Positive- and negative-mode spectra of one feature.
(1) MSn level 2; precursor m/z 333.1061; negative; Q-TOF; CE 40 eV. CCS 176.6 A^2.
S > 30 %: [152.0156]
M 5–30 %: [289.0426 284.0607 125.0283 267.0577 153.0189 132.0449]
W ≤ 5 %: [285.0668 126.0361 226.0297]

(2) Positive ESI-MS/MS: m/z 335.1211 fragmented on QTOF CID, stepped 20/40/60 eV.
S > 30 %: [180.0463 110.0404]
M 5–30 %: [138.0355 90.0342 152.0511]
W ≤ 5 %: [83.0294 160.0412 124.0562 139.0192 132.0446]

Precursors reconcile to 334.1134 from 333.1061 as [M-H]-, 334.1138 from 335.1211 as [M+H]+.
Q: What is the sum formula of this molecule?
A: C17H16F2N2O3
Q: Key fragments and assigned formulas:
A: from the [M+H]+ precursor, 152.0511 C8H7FNO+, 138.0355 C7H5FNO+, 110.0404 C6H5FN+, 90.0342 C6H4N+, 83.0294 C5H4F+
Q: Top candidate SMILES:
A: c1(C(=O)Nc2cc(F)ccc2OCC)ccc(F)c(NC(C)=O)c1
